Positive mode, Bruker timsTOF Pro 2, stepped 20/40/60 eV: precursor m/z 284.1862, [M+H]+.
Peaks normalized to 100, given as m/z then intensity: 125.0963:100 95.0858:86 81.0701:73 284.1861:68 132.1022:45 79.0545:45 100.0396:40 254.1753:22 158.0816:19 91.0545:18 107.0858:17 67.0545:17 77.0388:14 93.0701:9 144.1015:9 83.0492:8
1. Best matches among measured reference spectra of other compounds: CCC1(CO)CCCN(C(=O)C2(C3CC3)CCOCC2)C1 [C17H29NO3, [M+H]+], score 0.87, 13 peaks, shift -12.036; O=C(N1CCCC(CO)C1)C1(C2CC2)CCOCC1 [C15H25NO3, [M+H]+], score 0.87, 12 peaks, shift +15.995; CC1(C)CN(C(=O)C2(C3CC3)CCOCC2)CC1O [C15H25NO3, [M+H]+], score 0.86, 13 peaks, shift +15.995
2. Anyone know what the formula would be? C15H25NO4
3. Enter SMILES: COC1CN(C(=O)C2(C3CC3)CCOCC2)CC1OC
